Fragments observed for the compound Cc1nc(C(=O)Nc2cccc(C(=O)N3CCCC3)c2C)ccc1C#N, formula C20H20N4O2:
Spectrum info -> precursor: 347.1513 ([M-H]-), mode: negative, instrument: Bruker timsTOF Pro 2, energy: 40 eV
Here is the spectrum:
mz 117.046 abund 100
mz 132.045 abund 5
mz 201.067 abund 2
mz 229.098 abund 50
mz 231.080 abund 2
mz 278.130 abund 9
mz 319.156 abund 27
mz 329.141 abund 48
mz 347.151 abund 12
